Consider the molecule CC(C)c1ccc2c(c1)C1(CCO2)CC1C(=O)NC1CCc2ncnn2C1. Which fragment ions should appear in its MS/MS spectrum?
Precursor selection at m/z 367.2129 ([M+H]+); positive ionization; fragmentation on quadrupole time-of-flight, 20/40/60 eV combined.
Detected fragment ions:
strong (>30%): 122.0717 [C6H8N3+] 187.0760 [C12H11O2+] 367.2132 [C21H27N4O2+]
medium (5-30%): 131.0859 [C10H11+] 139.0983 [C6H11N4+] 140.0826 141.0702 [C11H9+] 144.0573 159.0810 [C11H11O+] 169.0655 [C12H9O+]
weak (<5%): 96.0557 [C4H6N3+] 145.0645 [C10H9O+]
Ion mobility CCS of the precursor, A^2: 202.3
